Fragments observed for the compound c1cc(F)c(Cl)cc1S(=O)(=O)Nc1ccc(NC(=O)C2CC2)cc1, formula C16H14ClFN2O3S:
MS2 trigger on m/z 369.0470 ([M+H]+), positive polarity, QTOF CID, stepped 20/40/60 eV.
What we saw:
107.0610:100 369.0473:71[C16H15ClFN2O3S+] 175.0873:24 80.0500:6 128.9907:4[C6H3ClF+] 147.0923:4 299.0054:3[C12H9ClFN2O2S+] 192.9521:3[C6H3ClFO2S+]
